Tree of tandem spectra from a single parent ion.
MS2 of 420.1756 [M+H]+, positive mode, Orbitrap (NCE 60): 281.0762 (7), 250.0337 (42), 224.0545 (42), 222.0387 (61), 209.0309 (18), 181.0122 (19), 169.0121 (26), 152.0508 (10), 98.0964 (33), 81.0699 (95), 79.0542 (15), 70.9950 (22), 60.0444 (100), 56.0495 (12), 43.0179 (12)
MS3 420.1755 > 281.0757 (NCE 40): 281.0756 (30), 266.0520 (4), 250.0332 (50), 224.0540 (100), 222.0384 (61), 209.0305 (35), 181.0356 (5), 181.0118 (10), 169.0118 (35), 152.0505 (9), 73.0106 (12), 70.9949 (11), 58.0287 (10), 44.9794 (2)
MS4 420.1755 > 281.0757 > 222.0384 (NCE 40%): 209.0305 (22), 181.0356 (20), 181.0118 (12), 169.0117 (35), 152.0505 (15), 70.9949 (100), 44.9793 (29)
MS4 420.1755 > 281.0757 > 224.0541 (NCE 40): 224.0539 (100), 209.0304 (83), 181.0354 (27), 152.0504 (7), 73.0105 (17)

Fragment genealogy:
C21H27FN3O3S+ -(C8H13NO)-> C13H14FN2O2S+ -(C2H5NO)-> C11H9FNOS+
C21H27FN3O3S+ -(C8H13NO)-> C13H14FN2O2S+ -(C2H3NO)-> C11H11FNOS+
{"formula": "C21H26FN3O3S", "smiles": "COc1ccc(-c2nc(C)c(C(=O)N(C)C3CCC(NC(C)=O)CC3)s2)c(F)c1"}
